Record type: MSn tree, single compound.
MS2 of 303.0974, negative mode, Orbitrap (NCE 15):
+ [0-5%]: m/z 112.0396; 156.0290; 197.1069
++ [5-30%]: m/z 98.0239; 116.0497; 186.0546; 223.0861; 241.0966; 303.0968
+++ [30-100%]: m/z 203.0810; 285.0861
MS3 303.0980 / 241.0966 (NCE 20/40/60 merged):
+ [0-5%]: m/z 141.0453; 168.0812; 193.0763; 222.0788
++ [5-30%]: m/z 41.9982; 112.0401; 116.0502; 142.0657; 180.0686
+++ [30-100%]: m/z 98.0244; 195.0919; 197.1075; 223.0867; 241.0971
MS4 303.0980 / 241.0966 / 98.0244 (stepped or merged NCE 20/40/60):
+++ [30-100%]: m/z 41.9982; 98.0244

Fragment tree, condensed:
C15H15N2O5-, minus CH2O3 gives C14H13N2O2-, minus C10H9N gives C4H4NO2-
1. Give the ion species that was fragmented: [M-H]-
2. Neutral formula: C15H16N2O5
3. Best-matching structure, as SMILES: O=C(O)CCC(=O)NC(Cc1c[nH]c2ccccc12)C(=O)O
4. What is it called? N-(3-carboxypropanoyl)tryptophan
5. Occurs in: Glycine max
